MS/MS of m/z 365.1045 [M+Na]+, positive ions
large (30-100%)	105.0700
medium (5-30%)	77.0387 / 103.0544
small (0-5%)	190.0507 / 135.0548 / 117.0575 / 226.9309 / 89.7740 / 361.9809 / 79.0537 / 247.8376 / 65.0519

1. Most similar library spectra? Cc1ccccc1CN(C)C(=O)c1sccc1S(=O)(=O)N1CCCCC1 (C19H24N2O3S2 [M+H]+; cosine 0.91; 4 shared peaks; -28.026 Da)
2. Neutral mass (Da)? 342.1150
3. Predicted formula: C17H18N4O2S
4. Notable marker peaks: 77.0387 = phenyl
5. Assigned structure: c1cccnc1-c1nnc(S(=O)(=O)Cc2cccc(C)c2)n1CC
6. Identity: 2-{4-ethyl-5-[(3-methylphenyl)methanesulfonyl]-4H-1,2,4-triazol-3-yl}pyridine
7. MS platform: Bruker timsTOF Pro 2
8. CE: 40 eV
9. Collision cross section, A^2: 182.0
